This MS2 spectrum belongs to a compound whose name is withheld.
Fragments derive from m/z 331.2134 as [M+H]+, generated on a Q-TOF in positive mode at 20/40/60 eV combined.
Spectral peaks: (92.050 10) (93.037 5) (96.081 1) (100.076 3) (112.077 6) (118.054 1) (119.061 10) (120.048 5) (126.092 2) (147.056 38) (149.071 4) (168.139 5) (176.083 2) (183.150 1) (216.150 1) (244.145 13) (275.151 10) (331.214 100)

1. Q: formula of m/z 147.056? C8H7N2O+
2. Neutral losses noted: C4H9NO (morpholine) to 244.145
3. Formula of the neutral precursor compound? C18H26N4O2
4. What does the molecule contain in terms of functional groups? amide; tertiary amine; morpholine; pyrrolidine; pyrimidine
5. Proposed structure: CCC1CN(C(=O)c2cncnc2C2CC2)CC1N1CCOCC1
